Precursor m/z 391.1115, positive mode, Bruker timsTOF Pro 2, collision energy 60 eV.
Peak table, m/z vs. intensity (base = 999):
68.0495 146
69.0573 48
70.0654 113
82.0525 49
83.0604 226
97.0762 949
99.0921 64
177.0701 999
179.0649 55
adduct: [M+H]+
neutral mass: 390.1032
candidate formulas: C14H22N4O5S2 (+2.7 ppm), C14H23ClN6OS2 (-5.4 ppm), C16H23ClN2O5S (+6.7 ppm); 173 CHNOPSFCl formulas within 10 ppm
formula: C14H22N4O5S2
smiles: CS(=O)(=O)N1CCN(CCC(=O)Nc2cccc(S(N)(=O)=O)c2)CC1
